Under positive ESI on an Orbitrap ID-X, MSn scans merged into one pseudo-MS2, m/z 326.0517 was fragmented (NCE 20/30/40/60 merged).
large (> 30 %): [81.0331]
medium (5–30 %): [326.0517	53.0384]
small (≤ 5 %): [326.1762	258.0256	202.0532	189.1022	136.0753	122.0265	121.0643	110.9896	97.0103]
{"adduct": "[M+H]+", "neutral_mass": "325.0442", "formula": "C14H15NO4S2", "precursor_ion": "C14H16NO4S2+", "smiles": "c1coc(CS(=O)(=O)C2CN(C(=O)Cc3cccs3)C2)c1"}
